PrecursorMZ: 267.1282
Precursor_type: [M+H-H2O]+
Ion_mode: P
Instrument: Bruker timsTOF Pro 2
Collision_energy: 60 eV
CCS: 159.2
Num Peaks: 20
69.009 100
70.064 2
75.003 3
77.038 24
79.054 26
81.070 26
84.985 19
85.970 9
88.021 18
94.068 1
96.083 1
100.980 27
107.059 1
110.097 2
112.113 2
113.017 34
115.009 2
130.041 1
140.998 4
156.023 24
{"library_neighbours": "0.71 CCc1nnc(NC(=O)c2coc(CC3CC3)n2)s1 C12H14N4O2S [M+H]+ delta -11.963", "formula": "C12H20N4O2S", "smiles": "CCc1nnc(NC(=O)N(C)CC2(O)CCCC2)s1"}
